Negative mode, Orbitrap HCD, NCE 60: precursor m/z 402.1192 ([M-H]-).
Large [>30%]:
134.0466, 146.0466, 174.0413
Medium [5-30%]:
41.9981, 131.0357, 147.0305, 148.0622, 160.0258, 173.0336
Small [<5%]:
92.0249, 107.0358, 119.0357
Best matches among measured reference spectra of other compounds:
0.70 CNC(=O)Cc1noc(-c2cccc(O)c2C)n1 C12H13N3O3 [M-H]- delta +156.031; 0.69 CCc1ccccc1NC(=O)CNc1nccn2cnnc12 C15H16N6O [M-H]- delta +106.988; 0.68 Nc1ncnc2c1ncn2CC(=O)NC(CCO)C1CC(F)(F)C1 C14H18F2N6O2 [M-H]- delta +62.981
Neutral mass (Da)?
403.1281
Possible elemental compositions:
C15H25Cl2F6N (-0.9 ppm), C14H22FN7O2S2 (+1.1 ppm), C15H30ClNO5S2 (+2.7 ppm), C14H30NO6PS2 (+3.1 ppm), C21H17N5O4 (-3.9 ppm); 76 CHNOPSFCl formulas within 5 ppm
Deduce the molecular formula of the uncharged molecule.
C21H17N5O4
Annotation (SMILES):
O=C(O)Cn1cnc2c(NC(=O)OC(c3ccccc3)c3ccccc3)ncnc21
